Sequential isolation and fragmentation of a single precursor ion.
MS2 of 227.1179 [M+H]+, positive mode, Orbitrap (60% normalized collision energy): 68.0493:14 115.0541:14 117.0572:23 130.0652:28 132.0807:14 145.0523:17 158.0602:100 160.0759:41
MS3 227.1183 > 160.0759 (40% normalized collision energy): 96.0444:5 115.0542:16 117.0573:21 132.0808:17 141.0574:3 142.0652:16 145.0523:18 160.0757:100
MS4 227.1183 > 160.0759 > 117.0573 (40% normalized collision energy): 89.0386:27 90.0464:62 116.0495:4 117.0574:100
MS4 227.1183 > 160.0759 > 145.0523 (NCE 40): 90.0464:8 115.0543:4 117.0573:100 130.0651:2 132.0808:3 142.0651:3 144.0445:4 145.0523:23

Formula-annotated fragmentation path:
C14H15N2O+ -(C4H5N)-> C10H10NO+ -(C2H3O)-> C8H7N+
C14H15N2O+ -(C4H5N)-> C10H10NO+ -(CH3)-> C9H7NO+
FORMULA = C14H14N2O
CLASS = Organoheterocyclic compounds > Quinolines and derivatives > 8-hydroxyquinolines
SMILES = C#CCN(C)Cc1ccc(O)c2ncccc12
